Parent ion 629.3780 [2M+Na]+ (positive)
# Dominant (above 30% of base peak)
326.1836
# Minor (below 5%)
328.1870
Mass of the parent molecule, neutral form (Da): 303.1947
What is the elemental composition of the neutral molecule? C17H25N3O2
Fragmentation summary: 326.1836 C17H25N3NaO2+
MS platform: Bruker timsTOF Pro 2
CE: 40 eV
CCS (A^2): 262.4
